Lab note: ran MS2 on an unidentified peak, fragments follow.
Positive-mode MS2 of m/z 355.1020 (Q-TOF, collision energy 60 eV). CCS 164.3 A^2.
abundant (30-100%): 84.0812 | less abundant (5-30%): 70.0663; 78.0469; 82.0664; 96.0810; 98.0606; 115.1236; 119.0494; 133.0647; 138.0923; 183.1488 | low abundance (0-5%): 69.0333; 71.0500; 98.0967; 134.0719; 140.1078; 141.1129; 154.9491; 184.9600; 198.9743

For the [M+H]+ case the neutral comes to 355.1020 - 1.0073 = 354.0947 Da.
Elemental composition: C16H23BrN2O2, +1.2 ppm, RDBE 6.
MS2 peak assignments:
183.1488 C10H19N2O+, loss of C6H5BrO
138.0923 C8H12NO+, loss of C8H12BrNO
119.0494 C8H7O+, loss of C8H17BrN2O
115.1236 C6H15N2+, loss of C10H9BrO2
98.0606 C5H8NO+, loss of C11H16BrNO
96.0810 C6H10N+, loss of C10H14BrNO2
84.0812 C5H10N+, loss of C11H14BrNO2
82.0664 C5H8N+, loss of C11H16BrNO2
70.0663 C4H8N+, loss of C12H16BrNO2; pyrrolinium (proline/pyrrolidine immonium)
Pieces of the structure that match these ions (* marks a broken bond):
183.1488 *CCCC(=O)N1CCC(CNC)C1
119.0494 *CCOc1ccccc1*
115.1236 *N1CCC(CNC)C1
98.0606 *C(=O)N1CCC(*)C1
Structure: CNCC1CCN(C(=O)CCCOc2ccccc2Br)C1 (C16H23BrN2O2).
Any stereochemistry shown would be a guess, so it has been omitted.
